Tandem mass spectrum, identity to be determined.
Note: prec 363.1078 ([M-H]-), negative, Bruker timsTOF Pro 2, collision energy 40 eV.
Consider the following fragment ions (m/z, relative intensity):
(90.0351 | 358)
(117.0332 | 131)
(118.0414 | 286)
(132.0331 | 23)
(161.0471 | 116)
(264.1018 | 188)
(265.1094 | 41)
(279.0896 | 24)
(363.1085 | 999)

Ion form [M-H]-; neutral M computed as 363.1078 + 1.0073 = 364.1151.
formula_candidates=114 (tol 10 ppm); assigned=C17H15F3N4O2; error=+1.0 ppm; rdbe=11
Main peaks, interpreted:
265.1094 C15H13N4O-, loss of C2HF3O
161.0471 C7H5N4O-, loss of C10H9F3O
118.0414 C6H4N3-, loss of C11H10F3NO2
117.0332 C8H5O-, loss of C9H9F3N4O
Substructures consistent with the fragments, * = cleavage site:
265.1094 *Cc1ccc(CNC(=O)c2ccc3[nH]nnc3c2)cc1
161.0471 *NC(=O)c1ccc2[nH]nnc2c1
118.0414 *c1ccc2[nH]nnc2c1
ID: O=C(NCc1ccc(COCC(F)(F)F)cc1)c1ccc2[nH]nnc2c1  FORMULA: C17H15F3N4O2
